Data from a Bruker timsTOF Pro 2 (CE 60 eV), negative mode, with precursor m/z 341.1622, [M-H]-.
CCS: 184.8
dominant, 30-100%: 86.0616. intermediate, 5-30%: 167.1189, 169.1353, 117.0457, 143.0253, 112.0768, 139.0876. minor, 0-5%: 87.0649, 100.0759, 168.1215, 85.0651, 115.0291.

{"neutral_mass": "342.1692", "precursor_ion": "C18H21N4O3-", "fragments": "169.1353 C9H17N2O-, 167.1189 C9H15N2O-, 86.0616 C4H8NO-", "formula": "C18H22N4O3", "rdbe": "10", "groups": "amide; nitrile; benzene ring; piperidine", "smiles": "c1cc(C#N)cc(NC(=O)C(=O)N2CCCC(NC(=O)C(C)C)C2)c1"}
